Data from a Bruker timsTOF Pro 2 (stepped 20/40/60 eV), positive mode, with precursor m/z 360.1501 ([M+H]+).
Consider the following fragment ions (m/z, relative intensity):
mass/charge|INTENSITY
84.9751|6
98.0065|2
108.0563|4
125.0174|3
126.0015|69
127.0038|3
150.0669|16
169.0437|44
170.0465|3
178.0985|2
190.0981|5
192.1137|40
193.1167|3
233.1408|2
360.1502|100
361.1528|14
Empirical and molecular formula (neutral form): C17H21N5O2S
Resolved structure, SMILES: Cc1nscc1C(=O)N1CCOC(c2ccnc(N3CCCC3)n2)C1
